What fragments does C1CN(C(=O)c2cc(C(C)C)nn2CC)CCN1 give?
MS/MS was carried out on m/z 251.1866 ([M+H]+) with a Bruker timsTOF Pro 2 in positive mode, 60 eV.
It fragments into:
S (over 30%): m/z 94.0533 [C5H6N2+],122.0484 [C6H6N2O+],137.0720 [C7H9N2O+]
M (5 to 30%): m/z 95.0245
W (up to 5%): m/z 121.0407 [C6H5N2O+],136.0878 [C7H10N3+]
